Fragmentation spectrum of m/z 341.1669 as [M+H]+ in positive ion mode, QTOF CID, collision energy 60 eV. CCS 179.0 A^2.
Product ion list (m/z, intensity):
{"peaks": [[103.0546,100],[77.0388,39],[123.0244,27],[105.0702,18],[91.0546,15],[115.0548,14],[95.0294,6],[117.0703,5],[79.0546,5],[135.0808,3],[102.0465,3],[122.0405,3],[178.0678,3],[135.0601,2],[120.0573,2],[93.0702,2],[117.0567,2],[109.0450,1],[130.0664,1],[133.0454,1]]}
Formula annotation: C20H21FN2O2. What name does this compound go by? {2-[2-(4-fluorophenyl)-1,3-oxazol-4-yl]ethyl}(2-methoxy-1-phenylethyl)amine. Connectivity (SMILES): O(C)CC(NCCc1coc(-c2ccc(F)cc2)n1)c1ccccc1.
